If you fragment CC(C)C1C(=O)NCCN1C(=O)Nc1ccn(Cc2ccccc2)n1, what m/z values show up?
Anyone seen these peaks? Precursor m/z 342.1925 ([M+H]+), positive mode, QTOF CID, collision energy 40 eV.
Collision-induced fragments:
ABUNDANT: 91.055
LESS ABUNDANT: 72.082,98.097,115.124,141.103,200.083,243.125
LOW ABUNDANCE: 296.188
